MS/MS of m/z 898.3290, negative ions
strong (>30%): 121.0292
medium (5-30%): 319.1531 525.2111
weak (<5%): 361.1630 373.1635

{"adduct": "[M+HCOO]-", "neutral_mass": "853.3310", "formula": "C47H51NO14", "fragments": "525.2111 C29H33O9-, 121.0292 C7H5O2-", "instrument": "Orbitrap ID-X", "collision_energy": "20% (normalized)"}
